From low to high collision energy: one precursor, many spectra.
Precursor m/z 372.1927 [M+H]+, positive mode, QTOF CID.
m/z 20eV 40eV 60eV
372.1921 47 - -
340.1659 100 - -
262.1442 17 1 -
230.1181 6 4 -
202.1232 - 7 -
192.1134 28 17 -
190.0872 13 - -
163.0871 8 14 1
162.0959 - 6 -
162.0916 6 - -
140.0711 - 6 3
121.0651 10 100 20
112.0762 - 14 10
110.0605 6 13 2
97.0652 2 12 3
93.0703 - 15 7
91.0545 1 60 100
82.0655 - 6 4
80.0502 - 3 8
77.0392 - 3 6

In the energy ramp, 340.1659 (C19H22N3O3+) starts as the base peak and 91.0545 (C7H7+) ends as it.
- MS2 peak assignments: 340.1659 C19H22N3O3+; 262.1442 C15H20NO3+; 192.1134 C10H14N3O+; 190.0872 C11H12NO2+; 163.0871 C9H11N2O+; 121.0651 C8H9O+; 112.0762 C6H10NO+; 110.0605 C6H8NO+
- what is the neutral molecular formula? C20H25N3O4
- Candidate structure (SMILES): COC1(c2nc(C3CC3)no2)CCN(C(=O)COc2ccccc2C)CC1
